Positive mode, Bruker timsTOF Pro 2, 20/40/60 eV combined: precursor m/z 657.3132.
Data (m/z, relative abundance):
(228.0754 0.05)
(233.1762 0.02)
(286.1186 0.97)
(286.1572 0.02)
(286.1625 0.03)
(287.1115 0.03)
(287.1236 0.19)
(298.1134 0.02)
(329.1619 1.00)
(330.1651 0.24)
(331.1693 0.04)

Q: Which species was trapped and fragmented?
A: [2M+H]+
Q: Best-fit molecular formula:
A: C17H20N4O3
Q: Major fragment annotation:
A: 329.1619 C17H21N4O3+, 286.1186 C15H16N3O3+, 228.0754 C12H10N3O2+
Q: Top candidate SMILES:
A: COCCn1ccc(NC(=O)C2CN(C)C(=O)c3ccccc32)n1
Q: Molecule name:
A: N-[1-(2-methoxyethyl)-1H-pyrazol-3-yl]-2-methyl-1-oxo-1,2,3,4-tetrahydroisoquinoline-4-carboxamide
